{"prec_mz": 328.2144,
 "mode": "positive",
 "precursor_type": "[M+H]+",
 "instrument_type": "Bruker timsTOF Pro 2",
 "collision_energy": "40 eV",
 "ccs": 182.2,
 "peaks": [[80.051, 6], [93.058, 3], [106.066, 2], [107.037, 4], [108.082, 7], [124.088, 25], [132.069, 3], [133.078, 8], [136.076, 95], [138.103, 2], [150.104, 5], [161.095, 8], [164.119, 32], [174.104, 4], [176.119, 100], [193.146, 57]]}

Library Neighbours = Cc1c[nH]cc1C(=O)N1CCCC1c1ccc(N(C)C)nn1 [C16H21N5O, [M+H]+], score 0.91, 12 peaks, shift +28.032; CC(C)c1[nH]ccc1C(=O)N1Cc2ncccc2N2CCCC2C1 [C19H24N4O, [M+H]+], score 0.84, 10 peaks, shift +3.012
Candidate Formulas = C12H27F2N5O3 (-3.3 ppm), C18H25N5O (+3.7 ppm), C14H30FNO6 (+4.3 ppm); 15 CHNOPSFCl formulas within 10 ppm
Formula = C18H25N5O
Fragments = 193.146 C10H17N4+, 176.119 C10H14N3+, 136.076 C8H10NO+
Rdbe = 9
Groups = amide; pyrrolidine
Smiles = CCCc1[nH]ccc1C(=O)N1CCCC1c1ccc(N(C)C)nn1
